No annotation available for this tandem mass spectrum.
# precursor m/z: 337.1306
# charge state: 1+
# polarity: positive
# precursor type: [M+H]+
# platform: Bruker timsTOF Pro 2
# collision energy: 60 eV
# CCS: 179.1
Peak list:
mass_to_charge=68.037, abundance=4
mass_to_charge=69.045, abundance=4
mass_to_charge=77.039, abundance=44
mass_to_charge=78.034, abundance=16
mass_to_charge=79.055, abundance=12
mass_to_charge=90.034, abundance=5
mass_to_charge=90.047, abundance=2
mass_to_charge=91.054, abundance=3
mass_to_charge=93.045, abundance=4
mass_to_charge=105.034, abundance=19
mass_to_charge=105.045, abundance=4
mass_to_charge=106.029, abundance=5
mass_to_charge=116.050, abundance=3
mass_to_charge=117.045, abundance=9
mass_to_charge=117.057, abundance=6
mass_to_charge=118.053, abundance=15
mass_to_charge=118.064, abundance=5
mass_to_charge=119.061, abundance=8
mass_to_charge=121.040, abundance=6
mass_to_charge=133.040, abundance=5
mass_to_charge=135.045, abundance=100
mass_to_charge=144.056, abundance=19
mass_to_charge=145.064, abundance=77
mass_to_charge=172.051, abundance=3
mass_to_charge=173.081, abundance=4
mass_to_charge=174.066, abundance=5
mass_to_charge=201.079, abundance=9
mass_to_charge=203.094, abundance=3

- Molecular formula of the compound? C18H16N4O3
- 2D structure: CN(Cc1ccc2c(c1)OCO2)C(=O)c1ccc(-n2cccn2)nc1
